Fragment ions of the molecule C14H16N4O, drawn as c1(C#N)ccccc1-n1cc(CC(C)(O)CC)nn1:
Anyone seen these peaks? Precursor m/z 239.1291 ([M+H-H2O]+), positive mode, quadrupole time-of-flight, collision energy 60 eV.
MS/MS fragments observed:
strong (>30%): 102.035 [C7H4N+]
medium (5-30%): 75.024 [C6H3+] 77.040 [C6H5+] 154.066 167.074 127.055 181.077 195.092 [C13H11N2+]
